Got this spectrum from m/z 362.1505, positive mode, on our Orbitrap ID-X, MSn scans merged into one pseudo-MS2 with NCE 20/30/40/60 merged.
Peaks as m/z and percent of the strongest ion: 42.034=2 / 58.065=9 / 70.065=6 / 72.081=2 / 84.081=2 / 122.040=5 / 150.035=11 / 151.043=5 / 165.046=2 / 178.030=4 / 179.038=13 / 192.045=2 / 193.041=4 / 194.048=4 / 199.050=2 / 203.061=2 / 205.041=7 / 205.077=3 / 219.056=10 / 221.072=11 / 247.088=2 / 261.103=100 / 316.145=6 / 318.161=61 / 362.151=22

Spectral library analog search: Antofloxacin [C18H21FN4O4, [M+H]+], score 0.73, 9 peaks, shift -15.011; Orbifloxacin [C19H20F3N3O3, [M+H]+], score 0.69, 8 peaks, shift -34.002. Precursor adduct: [M+H]+. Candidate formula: C18H20FN3O4. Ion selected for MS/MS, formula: C18H21FN3O4+. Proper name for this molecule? Levofloxacin. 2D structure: CC1COc2c(N3CCN(C)CC3)c(F)cc3c(=O)c(C(=O)O)cn1c23. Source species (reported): Streptomyces hygroscopicus.
